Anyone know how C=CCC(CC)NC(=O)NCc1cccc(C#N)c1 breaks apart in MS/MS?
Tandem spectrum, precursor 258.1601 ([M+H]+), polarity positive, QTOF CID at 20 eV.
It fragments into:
258.160[100] <C15H20N3O+>
176.083[98] <C9H10N3O+>
116.050[45] <C8H6N+>
100.112[27] <C6H14N+>
83.086[11] <C6H11+>
216.114[11] <C12H14N3O+>
133.077[4] <C8H9N2+>
